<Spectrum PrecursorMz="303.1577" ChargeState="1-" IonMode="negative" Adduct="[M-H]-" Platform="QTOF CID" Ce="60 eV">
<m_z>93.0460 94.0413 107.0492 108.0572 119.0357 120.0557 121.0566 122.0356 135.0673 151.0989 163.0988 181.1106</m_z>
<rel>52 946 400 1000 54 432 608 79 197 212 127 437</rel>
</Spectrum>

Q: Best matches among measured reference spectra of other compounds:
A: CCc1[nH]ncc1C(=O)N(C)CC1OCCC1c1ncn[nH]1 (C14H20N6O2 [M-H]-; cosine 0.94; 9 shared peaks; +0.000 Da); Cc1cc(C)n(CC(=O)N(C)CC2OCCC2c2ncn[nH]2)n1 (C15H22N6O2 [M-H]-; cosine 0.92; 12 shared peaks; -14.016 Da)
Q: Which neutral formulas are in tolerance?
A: C14H20N6O2 (+0.7 ppm), C11H24ClF3N4 (+2.7 ppm), C19H22F2O (+3.6 ppm), C16H29ClOS (+7.3 ppm); 23 CHNOPSFCl formulas within 10 ppm
Q: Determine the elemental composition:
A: C14H20N6O2
Q: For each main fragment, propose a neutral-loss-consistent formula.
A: 181.1106 C8H13N4O-, 163.0988 C8H11N4-, 151.0989 C7H11N4-, 135.0673 C6H7N4-, 122.0356 C5H4N3O-, 120.0557 C6H6N3-, 108.0572 C5H6N3-, 94.0413 C4H4N3-
Q: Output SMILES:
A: C1COC(CN(C)C(=O)Cn2nccc2C)C1c1ncn[nH]1
Q: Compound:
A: N-methyl-2-(5-methyl-1H-pyrazol-1-yl)-N-{[(2S,3S)-3-(1H-1,2,4-triazol-5-yl)oxolan-2-yl]methyl}acetamide
